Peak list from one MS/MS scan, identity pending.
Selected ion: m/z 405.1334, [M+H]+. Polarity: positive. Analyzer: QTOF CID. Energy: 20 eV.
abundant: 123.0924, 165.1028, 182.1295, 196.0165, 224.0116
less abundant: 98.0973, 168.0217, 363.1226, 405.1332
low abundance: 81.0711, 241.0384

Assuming [M+H]+, subtracting the adduct gives 405.1334 - 1.0073 = 404.1261 Da for the neutral.
Elemental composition C19H21ClN4O4 (+2.5 ppm, RDBE 11), picked from 181 formulas within 10 ppm.
Main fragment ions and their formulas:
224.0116 C10H7ClNO3+, loss of C9H15N3O
196.0165 C9H7ClNO2+, loss of C10H15N3O2
182.1295 C9H16N3O+, loss of C10H6ClNO3
165.1028 C9H13N2O+, loss of C10H9ClN2O3
123.0924 C7H11N2+, loss of C12H11ClN2O4
Cleavage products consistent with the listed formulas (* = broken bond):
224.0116 *C(=O)CN1C(=O)COc2ccc(Cl)cc21
196.0165 *CN1C(=O)COc2ccc(Cl)cc21
182.1295 *NC1(c2noc(C)n2)CCCCC1
165.1028 *C1(c2noc(C)n2)CCCCC1
Candidate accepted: Cc1nc(C2(NC(=O)CN3C(=O)COc4ccc(Cl)cc43)CCCCC2)no1, C19H21ClN4O4.
